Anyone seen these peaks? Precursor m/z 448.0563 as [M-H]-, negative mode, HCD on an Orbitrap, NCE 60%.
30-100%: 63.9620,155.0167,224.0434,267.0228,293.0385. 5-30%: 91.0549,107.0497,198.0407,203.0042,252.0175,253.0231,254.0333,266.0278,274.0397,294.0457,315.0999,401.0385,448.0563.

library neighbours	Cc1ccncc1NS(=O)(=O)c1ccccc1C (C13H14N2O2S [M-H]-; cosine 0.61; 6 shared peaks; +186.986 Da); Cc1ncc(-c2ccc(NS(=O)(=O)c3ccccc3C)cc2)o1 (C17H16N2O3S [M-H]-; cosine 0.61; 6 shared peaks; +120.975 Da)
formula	C18H13F6N3O2S
rdbe	11
smiles	Cc1ccc(S(=O)(=O)Nc2ccc(-n3nc(C(F)(F)F)cc3C(F)(F)F)cc2)cc1
name	Pyr10
